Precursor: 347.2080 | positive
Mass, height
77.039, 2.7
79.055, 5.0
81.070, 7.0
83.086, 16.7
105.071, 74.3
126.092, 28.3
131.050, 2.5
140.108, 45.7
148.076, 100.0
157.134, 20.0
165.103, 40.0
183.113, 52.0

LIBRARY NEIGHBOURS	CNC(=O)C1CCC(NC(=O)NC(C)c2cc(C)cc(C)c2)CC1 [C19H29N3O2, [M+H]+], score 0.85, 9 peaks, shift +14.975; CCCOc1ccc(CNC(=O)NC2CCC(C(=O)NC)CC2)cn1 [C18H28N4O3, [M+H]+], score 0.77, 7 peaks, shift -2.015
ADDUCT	[M+H]+
FORMULA	C18H26N4O3
FRAGMENTS	183.113 C9H15N2O2+; 165.103 C9H13N2O+; 148.076 C9H10NO+; 140.108 C8H14NO+; 105.071 C8H9+
DIAGNOSTIC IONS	77.039 = phenyl
SMILES	CNC(=O)C1CCC(NC(=O)NCc2ccc(CC(N)=O)cc2)CC1
INSTRUMENT	Bruker timsTOF Pro 2
COLLISION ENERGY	stepped 20/40/60 eV
CCS	182.6
